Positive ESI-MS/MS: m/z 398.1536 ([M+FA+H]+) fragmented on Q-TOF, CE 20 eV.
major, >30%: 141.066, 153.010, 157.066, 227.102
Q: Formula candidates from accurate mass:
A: C20H21N3OS (+0.9 ppm), C17H19F2N3O3 (+4.0 ppm), C15H21F4N3S (+4.6 ppm), C12H17F4N7O (-6.3 ppm); 63 CHNOPSFCl formulas within 10 ppm
Q: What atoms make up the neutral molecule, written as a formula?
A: C17H19F2N3O3
Q: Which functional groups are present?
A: amide; benzene ring; morpholine; aryl fluoride
Q: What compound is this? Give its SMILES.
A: Cc1noc(C2CN(C(=O)CCc3cc(F)ccc3F)CC(C)O2)n1
